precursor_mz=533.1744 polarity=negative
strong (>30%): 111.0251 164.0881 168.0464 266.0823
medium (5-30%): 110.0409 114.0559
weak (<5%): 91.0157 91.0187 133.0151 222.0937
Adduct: [2M-H]-
Formula: C13H14FNO4
Fragments: 222.0937 C12H13FNO2-; 168.0464 C8H7FNO2-; 164.0881 C10H11FN-; 114.0559 C5H8NO2-; 111.0251 C6H4FO-
Groups: carboxylic acid; amide; benzene ring; pyrrolidine; aryl fluoride
Smiles: O=C(O)C1CCN(C(=O)COc2cccc(F)c2)C1
Instrument: Bruker timsTOF Pro 2
Collision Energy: 60 eV
Ccs: 220.7
